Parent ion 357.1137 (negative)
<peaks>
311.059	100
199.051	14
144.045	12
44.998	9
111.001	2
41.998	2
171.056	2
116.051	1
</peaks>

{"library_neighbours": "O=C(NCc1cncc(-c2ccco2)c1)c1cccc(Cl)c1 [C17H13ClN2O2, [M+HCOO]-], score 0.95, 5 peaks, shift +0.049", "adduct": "[M+Cl]-", "formula": "C18H18N4O2", "fragments": "144.045 C9H6NO-", "groups": "amide; methoxy; benzene ring; pyridine; imidazole", "smiles": "COc1ccc(C(=O)NCCn2ccnc2-c2cccnc2)cc1", "instrument": "Orbitrap ID-X, MSn scans merged into one pseudo-MS2", "collision_energy": "stepped or merged NCE 15/20/40/60"}
